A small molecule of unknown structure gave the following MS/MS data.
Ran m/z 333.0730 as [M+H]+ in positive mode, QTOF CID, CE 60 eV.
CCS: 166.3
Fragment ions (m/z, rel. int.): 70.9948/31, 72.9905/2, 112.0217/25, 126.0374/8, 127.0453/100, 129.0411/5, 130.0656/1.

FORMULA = C16H16N2O2S2
SMILES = CCc1nc(CS(=O)Cc2cc(-c3ccccc3)no2)cs1
